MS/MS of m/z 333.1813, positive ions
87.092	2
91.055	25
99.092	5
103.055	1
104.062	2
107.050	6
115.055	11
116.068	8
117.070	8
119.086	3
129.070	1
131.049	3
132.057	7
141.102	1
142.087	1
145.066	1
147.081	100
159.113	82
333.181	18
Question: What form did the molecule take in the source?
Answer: [M+H]+
Question: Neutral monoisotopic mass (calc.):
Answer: 332.1736
Question: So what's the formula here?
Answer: C18H24N2O4
Question: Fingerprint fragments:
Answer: 107.050 = hydroxybenzyl, 91.055 = benzyl/tropylium
Question: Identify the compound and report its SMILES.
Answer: COCC(=O)N1CCN(C(=O)C2CCc3ccc(OC)cc32)CC1
Question: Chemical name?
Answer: 2-methoxy-1-[4-(6-methoxy-2,3-dihydro-1H-indene-1-carbonyl)piperazin-1-yl]ethan-1-one
Question: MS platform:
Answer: Bruker timsTOF Pro 2
Question: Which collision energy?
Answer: stepped 20/40/60 eV
Question: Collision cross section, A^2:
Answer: 181.4
